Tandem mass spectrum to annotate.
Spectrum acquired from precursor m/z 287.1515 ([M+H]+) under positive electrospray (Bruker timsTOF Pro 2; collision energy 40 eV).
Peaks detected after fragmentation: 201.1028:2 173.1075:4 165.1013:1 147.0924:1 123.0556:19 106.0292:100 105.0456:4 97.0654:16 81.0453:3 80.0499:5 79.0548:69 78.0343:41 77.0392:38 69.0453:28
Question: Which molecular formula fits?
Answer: C15H18N4O2
Question: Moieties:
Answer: amide, alcohol, pyridine, pyrazole
Question: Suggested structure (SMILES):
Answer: O=C(NC1CC(Cn2cccn2)CC1O)c1ccncc1
